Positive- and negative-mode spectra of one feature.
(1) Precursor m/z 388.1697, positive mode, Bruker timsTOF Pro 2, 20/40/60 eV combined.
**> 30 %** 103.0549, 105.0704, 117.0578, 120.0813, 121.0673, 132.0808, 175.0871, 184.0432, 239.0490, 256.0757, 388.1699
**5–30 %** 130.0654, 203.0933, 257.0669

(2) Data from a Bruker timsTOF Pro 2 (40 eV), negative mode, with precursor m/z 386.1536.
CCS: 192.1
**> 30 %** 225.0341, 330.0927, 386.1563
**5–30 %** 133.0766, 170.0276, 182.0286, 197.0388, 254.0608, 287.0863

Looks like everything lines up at 387.1624 from 388.1697 as [M+H]+; 387.1609 from 386.1536 as [M-H]- neutral.
1. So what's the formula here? C20H25N3O3S
2. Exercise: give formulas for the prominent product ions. from the [M+H]+ precursor, 175.0871 C10H11N2O+, 132.0808 C9H10N+, 120.0813 C8H10N+, 117.0578 C8H7N+, 105.0704 C8H9+
3. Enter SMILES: Cc1cc(S(N)(=O)=O)ccc1CNC(=O)N1CC(C)(C)C1c1ccccc1
